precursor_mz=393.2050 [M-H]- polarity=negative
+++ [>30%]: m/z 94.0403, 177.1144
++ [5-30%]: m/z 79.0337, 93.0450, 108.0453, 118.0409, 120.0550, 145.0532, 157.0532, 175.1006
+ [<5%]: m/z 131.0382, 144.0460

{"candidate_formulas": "C21H26N6O2 (+1.4 ppm), C13H30N8O4S (+3.1 ppm), C25H30O4 (-5.4 ppm); 65 CHNOPSFCl formulas within 10 ppm", "formula": "C21H26N6O2", "precursor_ion": "C21H25N6O2-", "smiles": "COc1cccc2[nH]cc(CCNC(=O)N3CCC(Nc4cccnn4)CC3)c12", "instrument": "Bruker timsTOF Pro 2", "collision_energy": "60 eV", "ccs": "205.8"}
